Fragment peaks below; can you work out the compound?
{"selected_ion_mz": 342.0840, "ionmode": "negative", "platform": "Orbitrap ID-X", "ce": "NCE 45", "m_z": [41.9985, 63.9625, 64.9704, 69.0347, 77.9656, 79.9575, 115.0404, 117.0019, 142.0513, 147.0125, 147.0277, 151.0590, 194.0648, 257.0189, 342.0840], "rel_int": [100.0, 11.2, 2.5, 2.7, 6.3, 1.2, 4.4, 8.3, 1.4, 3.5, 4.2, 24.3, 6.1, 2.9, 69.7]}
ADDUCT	[M-H]-
FORMULA	C15H21NO4S2
SMILES	C1CCOC1CS(=O)(=O)NC(=O)c1cc2c(s1)CCC(C)C2
